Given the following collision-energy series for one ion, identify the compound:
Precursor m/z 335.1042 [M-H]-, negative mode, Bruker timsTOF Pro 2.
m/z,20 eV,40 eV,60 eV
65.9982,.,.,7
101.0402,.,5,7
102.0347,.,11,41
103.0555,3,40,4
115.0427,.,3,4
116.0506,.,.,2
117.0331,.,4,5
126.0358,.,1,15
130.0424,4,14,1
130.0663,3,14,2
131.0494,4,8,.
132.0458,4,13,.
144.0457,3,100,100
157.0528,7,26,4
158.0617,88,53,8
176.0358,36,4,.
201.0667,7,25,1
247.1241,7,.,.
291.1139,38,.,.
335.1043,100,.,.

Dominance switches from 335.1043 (C19H15N2O4-) to 144.0457 (C9H6NO-) across the collision energy range.
Question: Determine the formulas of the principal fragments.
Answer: 291.1139 C18H15N2O2-; 201.0667 C11H9N2O2-; 176.0358 C9H6NO3-; 158.0617 C10H8NO-; 144.0457 C9H6NO-; 132.0458 C8H6NO-; 130.0663 C9H8N-; 130.0424 C9H6O-
Question: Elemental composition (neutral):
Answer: C19H16N2O4
Question: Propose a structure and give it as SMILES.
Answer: Cc1c(NC(=O)Cc2cc(-c3ccccc3)on2)cccc1C(=O)O
